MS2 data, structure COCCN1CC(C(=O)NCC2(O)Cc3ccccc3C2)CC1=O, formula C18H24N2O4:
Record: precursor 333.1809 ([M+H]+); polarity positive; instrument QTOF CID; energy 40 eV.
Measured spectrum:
strong, over 30%	129.071 [C10H9+]
medium, 5 to 30%	138.056 [C7H8NO2+] 128.063 [C10H8+] 110.061 [C6H8NO+]
weak, up to 5%	167.083 [C8H11N2O2+] 127.054 [C10H7+] 88.077 [C4H10NO+] 82.066 [C5H8N+]
